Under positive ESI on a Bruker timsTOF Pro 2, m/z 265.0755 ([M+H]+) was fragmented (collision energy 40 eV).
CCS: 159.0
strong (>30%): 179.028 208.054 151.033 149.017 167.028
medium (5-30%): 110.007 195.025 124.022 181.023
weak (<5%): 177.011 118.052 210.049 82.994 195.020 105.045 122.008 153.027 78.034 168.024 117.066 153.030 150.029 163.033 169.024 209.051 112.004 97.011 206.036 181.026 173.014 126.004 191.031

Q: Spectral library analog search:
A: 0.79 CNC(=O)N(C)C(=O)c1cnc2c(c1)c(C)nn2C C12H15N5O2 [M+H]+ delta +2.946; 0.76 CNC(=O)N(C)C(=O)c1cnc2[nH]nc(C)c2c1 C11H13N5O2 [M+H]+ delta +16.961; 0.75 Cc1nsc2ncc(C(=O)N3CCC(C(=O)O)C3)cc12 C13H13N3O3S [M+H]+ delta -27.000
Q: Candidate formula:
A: C11H12N4O2S
Q: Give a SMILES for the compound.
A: CNC(=O)N(C)C(=O)c1cnc2snc(C)c2c1
